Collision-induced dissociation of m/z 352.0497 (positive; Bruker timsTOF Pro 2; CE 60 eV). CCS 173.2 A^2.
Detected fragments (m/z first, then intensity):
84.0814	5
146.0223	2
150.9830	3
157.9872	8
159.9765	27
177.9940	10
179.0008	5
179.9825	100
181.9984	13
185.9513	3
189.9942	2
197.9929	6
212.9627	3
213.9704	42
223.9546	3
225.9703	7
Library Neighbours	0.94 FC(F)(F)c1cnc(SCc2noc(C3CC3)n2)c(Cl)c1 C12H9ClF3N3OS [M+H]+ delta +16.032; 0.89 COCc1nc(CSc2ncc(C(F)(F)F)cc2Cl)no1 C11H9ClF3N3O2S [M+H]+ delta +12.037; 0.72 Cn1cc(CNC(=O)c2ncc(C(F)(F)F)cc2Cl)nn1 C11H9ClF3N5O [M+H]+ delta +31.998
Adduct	[M+H]+
Formula	C13H13ClF3N3OS
Fragments	213.9704 C6H4ClF3NS+, 181.9984 C6H4ClF3N+, 179.9825 C6H2ClF3N+, 177.9940 C6H3F3NS+, 159.9765 C6HClF2N+
Name	2-{[(5-tert-butyl-1,2,4-oxadiazol-3-yl)methyl]sulfanyl}-3-chloro-5-(trifluoromethyl)pyridine
Smiles	CC(C)(C)c1nc(CSc2ncc(C(F)(F)F)cc2Cl)no1
